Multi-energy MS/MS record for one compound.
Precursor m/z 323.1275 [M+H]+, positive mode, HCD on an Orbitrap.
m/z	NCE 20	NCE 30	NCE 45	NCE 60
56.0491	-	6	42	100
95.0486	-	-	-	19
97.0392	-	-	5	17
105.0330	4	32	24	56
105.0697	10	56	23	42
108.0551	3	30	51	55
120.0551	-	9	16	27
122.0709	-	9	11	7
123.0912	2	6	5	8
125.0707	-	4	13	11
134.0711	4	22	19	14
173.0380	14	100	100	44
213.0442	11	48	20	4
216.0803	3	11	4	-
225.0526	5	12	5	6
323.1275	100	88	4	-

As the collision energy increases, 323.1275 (C13H19N6O2S+) gives way to 56.0491 (C3H6N+) as the dominant ion.
FORMULA	C13H18N6O2S
SMILES	Cc1nn(C)c(C)c1S(=O)(=O)NC1CN(c2cnccn2)C1
